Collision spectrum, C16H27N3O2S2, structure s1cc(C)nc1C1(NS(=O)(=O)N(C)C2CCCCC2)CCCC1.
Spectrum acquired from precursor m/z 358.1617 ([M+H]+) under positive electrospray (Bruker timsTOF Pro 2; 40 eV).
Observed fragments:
# STRONG, above 30% of base peak
166.0694
# MEDIUM, 5-30%
100.0223, 114.1286, 168.0658
# WEAK, below 5%
138.0376, 245.0415
CCS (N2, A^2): 181.7
